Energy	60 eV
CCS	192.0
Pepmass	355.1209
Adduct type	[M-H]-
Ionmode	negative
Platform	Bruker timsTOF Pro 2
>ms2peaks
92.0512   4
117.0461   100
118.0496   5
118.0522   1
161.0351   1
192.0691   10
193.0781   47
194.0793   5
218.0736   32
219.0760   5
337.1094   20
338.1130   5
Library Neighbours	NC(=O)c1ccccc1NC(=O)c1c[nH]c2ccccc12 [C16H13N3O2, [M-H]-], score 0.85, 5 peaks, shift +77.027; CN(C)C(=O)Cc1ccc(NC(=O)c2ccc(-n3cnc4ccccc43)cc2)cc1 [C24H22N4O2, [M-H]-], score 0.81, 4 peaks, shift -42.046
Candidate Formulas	C21H16N4O2 (+2.4 ppm), C11H22FN4O6P (+5.8 ppm), C17H22ClFN2O3 (-6.0 ppm), C12H19F3N4O5 (-7.2 ppm), C13H23F2N2O5P (-8.7 ppm); 84 CHNOPSFCl formulas within 10 ppm
Formula	C21H16N4O2
Fragments	218.0736 C14H8N3-; 193.0781 C13H9N2-; 117.0461 C7H5N2-
Groups	amide, benzene ring, imidazole
Smiles	NC(=O)c1ccccc1NC(=O)c1ccc(-n2cnc3ccccc32)cc1
